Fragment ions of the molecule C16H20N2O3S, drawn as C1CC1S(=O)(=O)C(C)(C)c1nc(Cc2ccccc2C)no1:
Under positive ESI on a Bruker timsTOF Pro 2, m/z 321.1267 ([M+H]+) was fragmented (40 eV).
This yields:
- 105.071,100
- 146.084,76
- 145.077,24
- 130.066,14
- 131.071,12
- 187.124,11
- 103.055,8
- 79.055,5
- 77.039,5
- 173.108,4
- 216.126,4
- 215.119,4
- 148.077,4
- 201.103,4
- 89.006,3
- 160.113,3
- 120.082,3
- 129.070,2
- 118.066,2
Ion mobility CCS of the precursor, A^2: 168.9
